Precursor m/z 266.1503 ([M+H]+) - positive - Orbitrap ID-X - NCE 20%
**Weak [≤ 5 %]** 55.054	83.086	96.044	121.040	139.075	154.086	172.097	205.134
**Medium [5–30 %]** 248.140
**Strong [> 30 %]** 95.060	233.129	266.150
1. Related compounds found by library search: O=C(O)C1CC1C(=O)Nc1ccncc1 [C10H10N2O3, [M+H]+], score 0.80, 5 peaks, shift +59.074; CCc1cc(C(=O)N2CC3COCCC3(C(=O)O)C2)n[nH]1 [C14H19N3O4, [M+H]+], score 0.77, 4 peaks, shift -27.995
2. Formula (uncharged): C13H19N3O3
3. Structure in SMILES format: O=C(CCCCCCC(=O)Nc1cccnc1)NO
4. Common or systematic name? pyroxamide
